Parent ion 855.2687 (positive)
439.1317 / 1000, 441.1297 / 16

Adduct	[2M+Na]+
Neutral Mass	416.1406
Formula	C21H24N2O5S
Precursor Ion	C42H48N4NaO10S2+
Instrument	Bruker timsTOF Pro 2
Collision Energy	60 eV
Ccs	275.6
